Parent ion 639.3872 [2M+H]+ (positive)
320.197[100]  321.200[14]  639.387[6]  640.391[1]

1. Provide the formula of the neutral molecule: C17H25N3O3
2. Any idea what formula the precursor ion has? C34H51N6O6+
3. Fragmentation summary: 320.197 C17H26N3O3+
4. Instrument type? Bruker timsTOF Pro 2
5. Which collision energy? 20 eV
6. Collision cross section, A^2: 240.4
